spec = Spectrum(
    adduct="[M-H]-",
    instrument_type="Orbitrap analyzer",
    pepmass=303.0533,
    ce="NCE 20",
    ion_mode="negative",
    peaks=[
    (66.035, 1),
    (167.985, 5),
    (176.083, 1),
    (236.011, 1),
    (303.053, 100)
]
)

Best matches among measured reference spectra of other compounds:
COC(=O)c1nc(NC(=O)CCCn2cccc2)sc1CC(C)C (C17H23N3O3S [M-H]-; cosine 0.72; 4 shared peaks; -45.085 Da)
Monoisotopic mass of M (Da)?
304.0606
Formula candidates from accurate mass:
C11H11F3N4OS (0.0 ppm), C8H18ClFN4OS2 (+3.7 ppm), C7H18FN4O2PS2 (+4.3 ppm); 33 CHNOPSFCl formulas within 5 ppm
Composition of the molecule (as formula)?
C11H11F3N4OS
MS2 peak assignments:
167.985 C3HF3N3S-
The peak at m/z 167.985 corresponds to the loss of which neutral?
C8H9NO
Which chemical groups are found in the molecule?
amide, trifluoromethyl
Output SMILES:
O=C(CCCn1cccc1)Nc1nnc(C(F)(F)F)s1
Compound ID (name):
4-(1H-pyrrol-1-yl)-N-[5-(trifluoromethyl)-1,3,4-thiadiazol-2-yl]butanamide
